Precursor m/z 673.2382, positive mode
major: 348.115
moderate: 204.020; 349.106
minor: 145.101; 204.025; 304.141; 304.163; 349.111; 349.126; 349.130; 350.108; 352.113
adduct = [2M+Na]+
formula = C18H19N3OS
smiles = Cc1ccccc1C(NC(=O)Cc1cn2ccsc2n1)C1CC1
instrument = Bruker timsTOF Pro 2
collision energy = 60 eV
ccs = 250.6
